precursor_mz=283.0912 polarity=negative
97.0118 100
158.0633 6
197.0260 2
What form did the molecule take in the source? [M-H]-. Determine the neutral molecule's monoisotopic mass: 284.0983. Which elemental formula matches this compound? C16H16N2OS. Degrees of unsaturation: 10. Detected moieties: amide, nitrile, benzene ring, thiophene. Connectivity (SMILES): Cc1ccc(C(=O)Nc2ccc(C(C)(C)C#N)cc2)s1. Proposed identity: N-[4-(1-cyano-1-methylethyl)phenyl]-5-methylthiophene-2-carboxamide. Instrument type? Bruker timsTOF Pro 2. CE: 60 eV. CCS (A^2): 175.7.
